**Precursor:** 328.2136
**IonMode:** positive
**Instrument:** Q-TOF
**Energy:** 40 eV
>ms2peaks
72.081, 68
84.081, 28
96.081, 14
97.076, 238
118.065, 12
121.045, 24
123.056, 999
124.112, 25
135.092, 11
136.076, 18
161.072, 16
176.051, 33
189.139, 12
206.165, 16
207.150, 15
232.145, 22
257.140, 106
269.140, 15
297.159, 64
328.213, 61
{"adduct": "[M+H]+", "neutral_mass": "327.2059", "precursor_ion": "C18H26N5O+", "fragments": "257.140 C14H17N4O+, 123.056 C6H7N2O+, 97.076 C5H9N2+", "formula": "C18H25N5O", "rdbe": "9", "groups": "amide, tertiary amine, aniline nitrogen, benzene ring, piperazine, pyrazole", "smiles": "CCN1CCN(c2cccc(NC(=O)c3cnn(C)c3C)c2)CC1"}
